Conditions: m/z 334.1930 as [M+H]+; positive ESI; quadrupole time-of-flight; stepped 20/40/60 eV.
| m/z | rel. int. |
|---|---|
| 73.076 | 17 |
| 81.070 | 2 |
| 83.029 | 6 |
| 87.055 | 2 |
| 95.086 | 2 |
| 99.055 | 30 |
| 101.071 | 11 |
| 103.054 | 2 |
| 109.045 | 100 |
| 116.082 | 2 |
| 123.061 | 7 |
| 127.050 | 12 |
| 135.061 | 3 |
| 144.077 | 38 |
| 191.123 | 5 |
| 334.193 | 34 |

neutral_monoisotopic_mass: 333.1853. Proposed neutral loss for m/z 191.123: C5H9N3O2. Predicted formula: C18H24FN3O2. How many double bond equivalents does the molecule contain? 8. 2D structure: c1cc(F)ccc1C1(CNC(=O)N2CCNC(=O)C2)CCCCC1. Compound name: N-{[1-(4-fluorophenyl)cyclohexyl]methyl}-3-oxopiperazine-1-carboxamide.
